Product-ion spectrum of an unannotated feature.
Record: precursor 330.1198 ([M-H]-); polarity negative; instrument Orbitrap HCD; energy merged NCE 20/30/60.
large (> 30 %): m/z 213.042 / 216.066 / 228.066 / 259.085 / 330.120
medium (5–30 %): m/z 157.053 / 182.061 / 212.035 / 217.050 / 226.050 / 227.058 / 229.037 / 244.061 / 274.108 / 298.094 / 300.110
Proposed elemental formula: C15H17N5O4
Output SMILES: COC(=O)C1=C(C)Nc2nnnn2C1c1ccc(OC)cc1OC
